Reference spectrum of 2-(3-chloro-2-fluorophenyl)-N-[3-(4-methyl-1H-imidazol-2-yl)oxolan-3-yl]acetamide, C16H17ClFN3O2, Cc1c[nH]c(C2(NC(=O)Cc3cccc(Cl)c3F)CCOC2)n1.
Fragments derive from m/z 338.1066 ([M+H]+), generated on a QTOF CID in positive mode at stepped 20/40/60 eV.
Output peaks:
**MODERATE, 5–30 %** 109.077, 121.077, 122.084, 123.056, 143.007
**INTENSE, > 30 %** 123.092, 151.087, 338.107
